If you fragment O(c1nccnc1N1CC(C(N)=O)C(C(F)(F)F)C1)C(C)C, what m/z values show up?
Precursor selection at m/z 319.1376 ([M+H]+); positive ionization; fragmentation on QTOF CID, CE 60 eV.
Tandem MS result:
{"mass": [68.013,95.024,97.040,98.040,101.020,124.051,144.056,148.038,149.049,166.048,167.042,172.051,173.059,174.047,187.048,192.058,194.053,212.063,232.070,242.054],
 "RelativeIntensity": [31,51,28,36,27,65,26,100,33,57,41,63,30,27,29,43,57,32,33,98]}
Collision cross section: 165.0
